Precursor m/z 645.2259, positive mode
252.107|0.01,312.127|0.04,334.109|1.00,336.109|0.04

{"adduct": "[2M+Na]+", "formula": "C15H21NO4S", "fragments": "334.109 C15H21NNaO4S+", "instrument": "Bruker timsTOF Pro 2", "collision_energy": "20/40/60 eV combined", "ccs": "251.5"}
